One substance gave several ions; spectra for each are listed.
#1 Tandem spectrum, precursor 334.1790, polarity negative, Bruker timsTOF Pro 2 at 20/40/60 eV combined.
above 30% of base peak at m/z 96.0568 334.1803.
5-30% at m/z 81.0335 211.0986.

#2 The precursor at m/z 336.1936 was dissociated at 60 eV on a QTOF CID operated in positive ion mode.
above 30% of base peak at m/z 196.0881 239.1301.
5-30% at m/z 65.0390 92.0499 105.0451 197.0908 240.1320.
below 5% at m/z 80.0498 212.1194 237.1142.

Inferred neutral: 335.1863 from 334.1790 as [M-H]-; 335.1863 from 336.1936 as [M+H]+
Question: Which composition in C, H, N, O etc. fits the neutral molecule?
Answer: C18H21N7
Question: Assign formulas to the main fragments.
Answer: from the [M+H]+ precursor, 239.1301 C14H15N4+; 237.1142 C14H13N4+; 196.0881 C12H10N3+; 105.0451 C6H5N2+
Question: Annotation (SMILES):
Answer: CCc1nncn1CCNc1nc(-c2cccnc2)nc2c1CCC2
